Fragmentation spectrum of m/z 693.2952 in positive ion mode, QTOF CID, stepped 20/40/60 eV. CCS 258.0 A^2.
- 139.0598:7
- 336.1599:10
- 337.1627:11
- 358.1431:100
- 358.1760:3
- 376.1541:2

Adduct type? [2M+Na]+. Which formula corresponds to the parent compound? C18H22FNO4.
